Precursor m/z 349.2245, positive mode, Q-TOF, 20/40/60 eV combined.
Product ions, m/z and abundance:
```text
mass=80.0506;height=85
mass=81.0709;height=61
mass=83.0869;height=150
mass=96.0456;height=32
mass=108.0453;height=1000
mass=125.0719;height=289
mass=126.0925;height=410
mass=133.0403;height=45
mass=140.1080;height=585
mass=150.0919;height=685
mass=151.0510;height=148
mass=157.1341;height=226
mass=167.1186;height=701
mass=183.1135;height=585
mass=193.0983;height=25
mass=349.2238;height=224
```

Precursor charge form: [M+H]+
Which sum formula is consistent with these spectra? C18H28N4O3
SMILES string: CCCOc1ccc(CNC(=O)NC2CCC(C(=O)NC)CC2)cn1
